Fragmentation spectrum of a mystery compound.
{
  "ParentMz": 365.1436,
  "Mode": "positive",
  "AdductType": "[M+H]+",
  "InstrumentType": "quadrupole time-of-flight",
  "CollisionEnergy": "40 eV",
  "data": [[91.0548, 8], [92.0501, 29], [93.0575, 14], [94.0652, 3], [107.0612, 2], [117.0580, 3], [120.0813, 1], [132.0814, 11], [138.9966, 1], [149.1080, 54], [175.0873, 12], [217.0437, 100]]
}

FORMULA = C20H20N4OS
SMILES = O=C(Nc1ncc(Cc2ccccc2)s1)N(Cc1ccccn1)C1CC1
